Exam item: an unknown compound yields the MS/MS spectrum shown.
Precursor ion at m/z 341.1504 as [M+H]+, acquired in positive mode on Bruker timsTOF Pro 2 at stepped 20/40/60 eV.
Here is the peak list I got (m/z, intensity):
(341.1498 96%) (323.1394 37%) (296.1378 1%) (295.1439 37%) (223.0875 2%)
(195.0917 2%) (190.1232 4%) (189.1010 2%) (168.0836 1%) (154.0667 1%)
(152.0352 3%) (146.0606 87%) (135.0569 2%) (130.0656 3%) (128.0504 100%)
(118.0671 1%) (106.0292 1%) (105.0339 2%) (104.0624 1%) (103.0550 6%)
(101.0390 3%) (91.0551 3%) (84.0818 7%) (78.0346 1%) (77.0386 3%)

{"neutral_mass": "340.1423", "precursor_ion": "C19H21N2O4+", "formula": "C19H20N2O4", "groups": "carboxylic acid; amide; benzene ring; pyridine; morpholine", "smiles": "CC1(C)COC(c2ccccc2)CN1C(=O)c1ccc(C(=O)O)nc1"}
